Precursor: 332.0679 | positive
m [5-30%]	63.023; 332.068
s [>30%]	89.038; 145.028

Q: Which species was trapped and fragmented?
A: [M+H]+
Q: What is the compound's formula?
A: C17H14ClNO4
Q: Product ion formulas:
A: 145.028 C9H5O2+; 89.038 C7H5+
Q: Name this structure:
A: N-(4-chloro-2,5-dimethoxyphenyl)-1-benzofuran-2-carboxamide
Q: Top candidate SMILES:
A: COc1cc(NC(=O)c2cc3ccccc3o2)c(OC)cc1Cl
Q: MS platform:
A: Orbitrap ID-X, MSn scans merged into one pseudo-MS2
Q: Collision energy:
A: NCE 20/30/40/60 merged
